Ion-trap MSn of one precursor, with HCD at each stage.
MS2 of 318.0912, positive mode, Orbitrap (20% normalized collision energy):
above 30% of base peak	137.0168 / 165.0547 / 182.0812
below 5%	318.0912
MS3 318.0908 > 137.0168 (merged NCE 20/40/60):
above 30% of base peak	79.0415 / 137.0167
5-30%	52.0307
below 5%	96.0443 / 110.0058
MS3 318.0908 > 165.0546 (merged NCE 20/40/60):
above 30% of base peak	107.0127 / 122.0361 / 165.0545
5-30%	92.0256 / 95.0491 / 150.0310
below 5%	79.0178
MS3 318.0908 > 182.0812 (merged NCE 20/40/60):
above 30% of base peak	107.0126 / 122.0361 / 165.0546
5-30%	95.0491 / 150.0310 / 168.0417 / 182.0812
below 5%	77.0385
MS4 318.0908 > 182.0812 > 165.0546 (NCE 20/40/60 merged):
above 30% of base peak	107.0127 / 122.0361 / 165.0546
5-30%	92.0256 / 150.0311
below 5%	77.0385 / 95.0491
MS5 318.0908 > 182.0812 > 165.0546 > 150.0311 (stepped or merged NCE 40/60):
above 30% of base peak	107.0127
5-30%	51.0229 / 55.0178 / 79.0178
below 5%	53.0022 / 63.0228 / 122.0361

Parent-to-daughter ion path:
C15H16N3O3S+ -(C9H11NO3)-> C6H5N2S+
C15H16N3O3S+ -(C6H7N3S)-> C9H9O3+
C15H16N3O3S+ -(C6H4N2S)-> C9H12NO3+ -(H3N)-> C9H9O3+ -(CH3)-> C8H6O3+
Which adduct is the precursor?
[M+H]+
Which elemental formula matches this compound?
C15H15N3O3S
Assigned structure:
COc1cccc(OC)c1C(=O)NC(=S)Nc1cccnc1
Best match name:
2,6-dimethoxy-N-(pyridin-3-ylcarbamothioyl)benzamide
